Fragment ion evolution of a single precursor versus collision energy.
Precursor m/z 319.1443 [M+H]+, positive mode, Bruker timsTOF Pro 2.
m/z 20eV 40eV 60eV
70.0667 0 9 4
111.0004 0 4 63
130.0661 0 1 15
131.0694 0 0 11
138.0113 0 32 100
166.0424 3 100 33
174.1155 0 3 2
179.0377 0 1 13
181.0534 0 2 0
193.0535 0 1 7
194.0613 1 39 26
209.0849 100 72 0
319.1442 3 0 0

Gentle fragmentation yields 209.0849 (C11H14ClN2+) as the main ion, while stronger fragmentation makes 138.0113 (C7H5ClN+) the main ion.
fragments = 209.0849 C11H14ClN2+, 194.0613 C10H11ClN2+, 179.0377 C9H8ClN2+, 166.0424 C9H9ClN+, 138.0113 C7H5ClN+, 130.0661 C9H8N+, 111.0004 C6H4Cl+
formula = C15H19ClN6
smiles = Clc1cccc(N2CCN(Cc3nnnn3C3CC3)CC2)c1
name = 1-(3-chlorophenyl)-4-[(1-cyclopropyl-1H-1,2,3,4-tetrazol-5-yl)methyl]piperazine
